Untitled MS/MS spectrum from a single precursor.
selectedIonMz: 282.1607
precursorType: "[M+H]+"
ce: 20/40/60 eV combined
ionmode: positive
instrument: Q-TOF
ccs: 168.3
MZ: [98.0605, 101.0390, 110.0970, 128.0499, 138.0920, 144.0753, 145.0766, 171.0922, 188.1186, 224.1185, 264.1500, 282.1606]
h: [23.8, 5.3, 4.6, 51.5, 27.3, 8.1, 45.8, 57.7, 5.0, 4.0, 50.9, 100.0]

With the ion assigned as [M+H]+, the free molecule has mass 282.1607 - 1.0073 = 281.1534.
Q: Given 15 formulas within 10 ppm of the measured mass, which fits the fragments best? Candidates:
C17H19N3O +2.2 ppm, 97%
C7H17F2N9O +3.6 ppm, 97%
C7H20FN9S -4.3 ppm, 60%
C9H23N5O3S +4.5 ppm, 50%
C10H16FN9 +7.7 ppm, 61%
Result: C17H19N3O (+2.2 ppm, RDBE 10). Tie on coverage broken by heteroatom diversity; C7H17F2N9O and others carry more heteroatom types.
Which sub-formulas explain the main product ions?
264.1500 C17H18N3+, loss of water (H2O)
188.1186 C11H14N3+, loss of C6H6O
171.0922 C11H11N2+, loss of C6H9NO
145.0766 C9H9N2+, loss of C8H11NO
138.0920 C8H12NO+, loss of C9H8N2
128.0499 C9H6N+, loss of C8H14N2O
98.0605 C5H8NO+, loss of C12H12N2
Possible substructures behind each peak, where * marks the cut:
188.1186 *NCCNc1ccc2ccccc2n1
171.0922 *CCNc1ccc2ccccc2n1
145.0766 *Nc1ccc2ccccc2n1
138.0920 *CCNC(=O)CCCC#C
The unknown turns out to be N-{2-[(quinolin-2-yl)amino]ethyl}hex-5-ynamide; its formula is C17H19N3O and its SMILES is C#CCCCC(=O)NCCNc1ccc2ccccc2n1.
